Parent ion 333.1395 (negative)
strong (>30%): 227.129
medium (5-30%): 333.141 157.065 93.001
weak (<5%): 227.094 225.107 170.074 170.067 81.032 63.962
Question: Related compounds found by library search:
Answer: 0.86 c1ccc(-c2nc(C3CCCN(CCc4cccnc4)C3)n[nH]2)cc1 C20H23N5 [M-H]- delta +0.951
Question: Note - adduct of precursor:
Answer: [M-H]-
Question: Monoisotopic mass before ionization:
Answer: 334.1463
Question: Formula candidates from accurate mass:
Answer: C16H22N4O2S (+1.3 ppm), C15H27ClN2O2S (-4.2 ppm), C12H24F2O8 (+8.5 ppm); 53 CHNOPSFCl formulas within 10 ppm
Question: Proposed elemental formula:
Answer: C16H22N4O2S
Question: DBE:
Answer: 8
Question: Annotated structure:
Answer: O=S(C)(=O)CCN1CCCC(c2n[nH]c(-c3ccccc3)n2)C1
Question: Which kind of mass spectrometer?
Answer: Bruker timsTOF Pro 2
Question: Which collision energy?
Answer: stepped 20/40/60 eV
Question: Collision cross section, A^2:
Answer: 205.0
